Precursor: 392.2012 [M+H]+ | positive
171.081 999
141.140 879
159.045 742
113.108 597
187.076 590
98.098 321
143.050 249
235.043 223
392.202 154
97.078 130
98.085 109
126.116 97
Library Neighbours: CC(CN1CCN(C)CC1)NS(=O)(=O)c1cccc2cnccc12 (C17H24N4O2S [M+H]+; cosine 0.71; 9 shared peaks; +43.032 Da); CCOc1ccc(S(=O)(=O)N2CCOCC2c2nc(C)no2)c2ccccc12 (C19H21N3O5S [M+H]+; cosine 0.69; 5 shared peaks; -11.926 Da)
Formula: C20H29N3O3S
Precursor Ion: C20H30N3O3S+
Rdbe: 8
Name: 4-ethoxy-N-[1-(4-methylpiperazin-1-yl)propan-2-yl]naphthalene-1-sulfonamide
Smiles: C1CN(C)CCN1CC(C)NS(=O)(=O)c1ccc(OCC)c2ccccc12
Instrument: Bruker timsTOF Pro 2
Collision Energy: 40 eV
Ccs: 195.1
